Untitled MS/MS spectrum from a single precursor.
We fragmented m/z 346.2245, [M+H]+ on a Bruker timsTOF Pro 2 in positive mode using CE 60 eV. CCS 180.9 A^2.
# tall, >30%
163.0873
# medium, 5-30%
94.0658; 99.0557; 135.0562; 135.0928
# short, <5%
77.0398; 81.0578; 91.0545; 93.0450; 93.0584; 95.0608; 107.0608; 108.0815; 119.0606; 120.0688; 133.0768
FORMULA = C18H27N5O2
SMILES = Cn1nc2c(c1C(=O)N1CCC(CN3CCNC3=O)CC1)CCCC2
